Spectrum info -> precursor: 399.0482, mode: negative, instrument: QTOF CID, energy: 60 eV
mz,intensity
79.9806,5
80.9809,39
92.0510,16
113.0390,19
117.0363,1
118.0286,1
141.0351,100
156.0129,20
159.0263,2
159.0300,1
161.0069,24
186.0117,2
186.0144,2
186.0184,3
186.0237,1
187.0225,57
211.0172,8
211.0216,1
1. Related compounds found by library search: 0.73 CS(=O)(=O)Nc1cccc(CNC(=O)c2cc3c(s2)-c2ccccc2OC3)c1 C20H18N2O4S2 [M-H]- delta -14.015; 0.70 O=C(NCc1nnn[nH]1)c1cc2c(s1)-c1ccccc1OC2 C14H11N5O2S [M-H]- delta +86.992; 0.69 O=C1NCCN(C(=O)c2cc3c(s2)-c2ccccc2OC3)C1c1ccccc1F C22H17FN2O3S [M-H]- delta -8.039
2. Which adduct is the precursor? [M-H]-
3. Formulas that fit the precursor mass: C17H16ClF2N2O3P (-0.1 ppm), C19H16N2O4S2 (+0.8 ppm), C17H18FO6PS (+2.3 ppm); 253 CHNOPSFCl formulas within 10 ppm
4. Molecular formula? C19H16N2O4S2
5. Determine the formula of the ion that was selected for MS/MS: C19H15N2O4S2-
6. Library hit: N-[(4-sulfamoylphenyl)methyl]-4H-thieno[3,2-c]chromene-2-carboxamide
7. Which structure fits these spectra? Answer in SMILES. O=S(N)(=O)c1ccc(CNC(=O)c2cc3c(s2)-c2ccccc2OC3)cc1
